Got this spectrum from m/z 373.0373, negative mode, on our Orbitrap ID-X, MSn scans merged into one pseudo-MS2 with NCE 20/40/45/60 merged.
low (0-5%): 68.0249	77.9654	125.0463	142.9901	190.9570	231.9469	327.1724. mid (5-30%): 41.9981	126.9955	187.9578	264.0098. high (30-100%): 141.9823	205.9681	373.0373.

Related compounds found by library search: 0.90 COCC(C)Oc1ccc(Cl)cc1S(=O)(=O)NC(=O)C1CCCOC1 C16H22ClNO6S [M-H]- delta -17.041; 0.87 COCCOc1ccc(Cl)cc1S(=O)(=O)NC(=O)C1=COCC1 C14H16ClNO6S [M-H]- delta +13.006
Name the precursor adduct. [M-H]-
Formula: C13H15ClN4O5S
Major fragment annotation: 264.0098 C9H11ClNO4S-, 205.9681 C6H5ClNO3S-, 187.9578 C6H3ClNO2S-, 126.9955 C6H4ClO-, 77.9654 NO2S-, 68.0249 C2H2N3-, 41.9981 CNO-
Substructures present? amide, methoxy, sulfonamide, benzene ring, aryl chloride
Annotated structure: COCCOc1ccc(Cl)cc1S(=O)(=O)NC(=O)Cn1cncn1
